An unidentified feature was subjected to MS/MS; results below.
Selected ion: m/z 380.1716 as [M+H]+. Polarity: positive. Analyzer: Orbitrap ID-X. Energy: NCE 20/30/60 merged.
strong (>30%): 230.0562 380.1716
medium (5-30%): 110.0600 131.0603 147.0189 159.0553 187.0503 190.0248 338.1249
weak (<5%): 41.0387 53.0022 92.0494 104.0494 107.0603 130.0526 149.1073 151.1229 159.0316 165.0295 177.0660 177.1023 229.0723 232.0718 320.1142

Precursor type [M+H]+; M(neutral) = 380.1716 - 1.0073 = 379.1643 Da.
37 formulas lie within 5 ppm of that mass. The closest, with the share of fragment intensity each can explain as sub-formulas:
C20H21N5O3 -0.3 ppm, 100%
C17H22FN5O4 -3.3 ppm, 93%
C18H26N3O4P -4.7 ppm, 93%
Fragments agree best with C20H21N5O3, which has 13 rings plus double bonds and a -0.3 ppm error.
Fragment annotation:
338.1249 C17H16N5O3+, loss of propene (C3H6)
230.0562 C11H8N3O3+, loss of C9H14N2
190.0248 C8H4N3O3+, loss of C12H18N2
187.0503 C10H7N2O2+, loss of C10H15N3O
159.0553 C9H7N2O+, loss of C11H15N3O2
147.0189 C7H3N2O2+, loss of C13H19N3O
131.0603 C8H7N2+, loss of C12H15N3O3
Bond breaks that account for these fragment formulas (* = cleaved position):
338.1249 *n1c(=O)[nH]c(=O)c2cc(C(=O)N(Cc3ccccn3)C(C)C)cnc21
230.0562 *C(=O)c1cnc2c(c1)c(=O)[nH]c(=O)n2C1CC1
190.0248 *C(=O)c1cnc2c(c1)c(=O)[nH]c(=O)n2*
Answer: C20H21N5O3, CC(C)N(Cc1ccccn1)C(=O)c1cnc2c(c1)c(=O)[nH]c(=O)n2C1CC1
